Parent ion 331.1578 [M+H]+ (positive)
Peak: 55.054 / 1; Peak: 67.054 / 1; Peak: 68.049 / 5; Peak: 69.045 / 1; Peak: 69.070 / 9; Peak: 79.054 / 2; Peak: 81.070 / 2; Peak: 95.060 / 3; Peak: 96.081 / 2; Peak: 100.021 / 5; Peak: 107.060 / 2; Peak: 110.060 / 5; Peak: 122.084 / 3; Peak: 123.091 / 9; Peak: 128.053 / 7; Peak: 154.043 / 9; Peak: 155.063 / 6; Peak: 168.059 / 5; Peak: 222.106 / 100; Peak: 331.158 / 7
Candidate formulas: C9H26N6O3S2 (-0.8 ppm), C17H22N4OS (-2.8 ppm), C9H21ClF2N8O (+3.1 ppm); 24 CHNOPSFCl formulas within 5 ppm. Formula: C17H22N4OS. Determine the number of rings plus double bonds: 9. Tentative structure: Cc1cnccc1OCC1CCN(c2nc(C3CC3)ns2)CC1. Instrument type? Orbitrap ID-X, MSn scans merged into one pseudo-MS2. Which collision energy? merged NCE 15/20/40/60.
